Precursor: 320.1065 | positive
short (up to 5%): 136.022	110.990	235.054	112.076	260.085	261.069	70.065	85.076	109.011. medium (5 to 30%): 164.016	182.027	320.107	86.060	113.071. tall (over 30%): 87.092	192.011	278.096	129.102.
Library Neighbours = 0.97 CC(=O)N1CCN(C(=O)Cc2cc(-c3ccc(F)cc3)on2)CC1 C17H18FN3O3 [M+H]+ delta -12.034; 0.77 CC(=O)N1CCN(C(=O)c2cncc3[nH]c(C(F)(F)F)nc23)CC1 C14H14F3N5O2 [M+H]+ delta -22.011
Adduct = [M+H]+
Neutral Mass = 319.0991
Formula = C15H17N3O3S
Fragments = 278.096 C13H16N3O2S+, 192.011 C9H6NO2S+, 87.092 C4H11N2+
Rdbe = 9
Smiles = CC(=O)N1CCN(C(=O)Cc2cc(-c3cccs3)on2)CC1
Instrument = Orbitrap ID-X
Collision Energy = NCE 30
